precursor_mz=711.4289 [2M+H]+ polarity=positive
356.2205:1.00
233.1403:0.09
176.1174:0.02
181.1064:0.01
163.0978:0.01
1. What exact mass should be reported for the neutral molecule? 355.2121
2. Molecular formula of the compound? C18H25N7O
3. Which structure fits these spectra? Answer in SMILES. CCc1nccc(NC2CCN(c3nc(C(=O)NC)nc(C)c3C)C2)n1
4. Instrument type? Bruker timsTOF Pro 2
5. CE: 60 eV
6. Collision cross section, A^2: 272.3
